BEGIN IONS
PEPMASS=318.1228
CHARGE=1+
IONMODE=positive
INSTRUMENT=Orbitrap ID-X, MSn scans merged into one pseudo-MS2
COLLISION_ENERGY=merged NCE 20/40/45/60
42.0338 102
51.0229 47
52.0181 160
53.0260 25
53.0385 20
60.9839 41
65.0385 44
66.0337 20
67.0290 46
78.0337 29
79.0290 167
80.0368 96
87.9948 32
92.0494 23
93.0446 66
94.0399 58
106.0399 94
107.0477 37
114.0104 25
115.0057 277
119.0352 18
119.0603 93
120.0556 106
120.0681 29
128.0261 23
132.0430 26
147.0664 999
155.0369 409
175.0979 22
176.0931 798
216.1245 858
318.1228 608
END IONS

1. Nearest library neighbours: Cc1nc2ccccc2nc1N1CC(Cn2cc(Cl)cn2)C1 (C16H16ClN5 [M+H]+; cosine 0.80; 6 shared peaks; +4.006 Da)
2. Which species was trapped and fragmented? [M+H]+
3. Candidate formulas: C14H16ClN7 (-0.2 ppm), C11H25ClFN3S2 (-2.3 ppm), C8H20FN5O5S (-4.4 ppm), C13H20ClF4NO (-4.5 ppm); 27 CHNOPSFCl formulas within 5 ppm
4. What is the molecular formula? C14H16ClN7
5. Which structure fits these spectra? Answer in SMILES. Cc1nc(N2CC(Cn3cc(Cl)cn3)C2)c2cnn(C)c2n1
